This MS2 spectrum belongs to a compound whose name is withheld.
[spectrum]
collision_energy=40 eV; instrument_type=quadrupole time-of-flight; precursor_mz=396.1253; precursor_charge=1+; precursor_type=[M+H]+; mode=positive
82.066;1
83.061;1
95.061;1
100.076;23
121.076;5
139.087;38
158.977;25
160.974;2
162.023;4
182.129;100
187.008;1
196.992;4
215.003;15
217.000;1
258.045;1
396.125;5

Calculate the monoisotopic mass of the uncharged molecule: 395.1167. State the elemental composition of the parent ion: C19H24Cl2N3O2+. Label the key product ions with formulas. 215.003 C10H9Cl2O+; 196.992 C10H7Cl2+; 182.129 C9H16N3O+; 162.023 C10H7Cl+; 158.977 C7H5Cl2+; 139.087 C7H11N2O+; 121.076 C7H9N2+; 100.076 C5H10NO+. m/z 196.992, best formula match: C10H7Cl2+. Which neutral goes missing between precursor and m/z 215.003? C9H15N3O. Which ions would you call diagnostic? 100.076 = methylene-morpholinium. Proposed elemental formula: C19H23Cl2N3O2. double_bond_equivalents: 9. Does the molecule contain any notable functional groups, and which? amide, benzene ring, morpholine, pyrazole, aryl chloride. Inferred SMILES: Cc1cnn(CC2CN(C(=O)CCCc3ccc(Cl)c(Cl)c3)CCO2)c1.
